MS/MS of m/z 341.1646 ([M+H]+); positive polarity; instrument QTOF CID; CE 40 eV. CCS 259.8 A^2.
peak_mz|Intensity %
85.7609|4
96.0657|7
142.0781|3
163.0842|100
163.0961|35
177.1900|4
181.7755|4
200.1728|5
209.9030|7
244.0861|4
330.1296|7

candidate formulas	C15H24N4O3S (+1.2 ppm), C15H22ClFN6 (-1.5 ppm), C14H28O7S (+5.1 ppm), C13H23F3N4OS (+8.4 ppm); 45 CHNOPSFCl formulas within 10 ppm
formula	C15H24N4O3S
precursor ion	C15H25N4O3S+
groups	amide, sulfonamide, pyrrolidine, imidazole
smiles	CC1CCn2cc(C(=O)N3CC(C)C(CS(N)(=O)=O)C3)nc2C1
